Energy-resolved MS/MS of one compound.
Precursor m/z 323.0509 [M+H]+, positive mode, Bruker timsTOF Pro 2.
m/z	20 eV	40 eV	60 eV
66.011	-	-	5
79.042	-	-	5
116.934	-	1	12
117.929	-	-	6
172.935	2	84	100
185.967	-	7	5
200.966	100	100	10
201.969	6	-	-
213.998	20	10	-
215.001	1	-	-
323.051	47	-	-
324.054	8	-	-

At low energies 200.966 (C6H6BrN2O+) dominates the spectrum; 172.935 (C4H2BrN2O+) does so at high energies.
Question: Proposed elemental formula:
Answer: C13H15BrN4O
Question: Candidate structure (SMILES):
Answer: CCn1cc(Br)c(C(=O)N(C)c2cccc(C)n2)n1
